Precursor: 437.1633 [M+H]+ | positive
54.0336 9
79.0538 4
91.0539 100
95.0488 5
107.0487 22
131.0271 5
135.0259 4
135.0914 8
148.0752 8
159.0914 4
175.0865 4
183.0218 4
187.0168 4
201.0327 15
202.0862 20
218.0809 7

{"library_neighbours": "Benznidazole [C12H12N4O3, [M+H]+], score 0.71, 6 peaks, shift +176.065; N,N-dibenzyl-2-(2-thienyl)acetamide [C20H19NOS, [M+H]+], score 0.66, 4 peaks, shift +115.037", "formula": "C23H24N4O3S", "fragments": "148.0752 C9H10NO+; 91.0539 C7H7+; 54.0336 C3H4N+", "diagnostic_ions": "91.0539 = benzyl/tropylium", "smiles": "Cc1ccc(NC(=O)c2cnc(SCC(=O)NCc3ccccc3)n(C)c2=O)cc1C", "instrument": "Orbitrap ID-X", "collision_energy": "NCE 60%"}
